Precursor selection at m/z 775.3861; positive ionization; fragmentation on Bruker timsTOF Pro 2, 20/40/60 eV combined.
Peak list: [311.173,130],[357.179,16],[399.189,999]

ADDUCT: [2M+Na]+
FORMULA: C20H28N2O5
SMILES: CC(=O)N(CC(=O)O)C1CCCN(C(=O)C(C)Oc2cccc(C)c2)CC1
